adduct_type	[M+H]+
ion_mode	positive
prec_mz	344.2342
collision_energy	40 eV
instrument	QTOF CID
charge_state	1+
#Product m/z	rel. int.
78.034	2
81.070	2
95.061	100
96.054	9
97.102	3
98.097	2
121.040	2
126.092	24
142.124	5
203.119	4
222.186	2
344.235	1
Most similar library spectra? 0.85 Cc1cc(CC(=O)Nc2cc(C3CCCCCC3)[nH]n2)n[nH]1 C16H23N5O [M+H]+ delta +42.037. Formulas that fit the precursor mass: C15H32F3N3S (+0.1 ppm), C18H34NO3P (-2.1 ppm), C20H29N3O2 (+2.8 ppm), C17H33N3O2S (-7.1 ppm), C18H28F3N3 (+9.9 ppm); 20 CHNOPSFCl formulas within 10 ppm. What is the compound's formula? C20H29N3O2. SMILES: O=C(CC1CCCCC1)NC1CCC(C(=O)Nc2ccncc2)CC1.
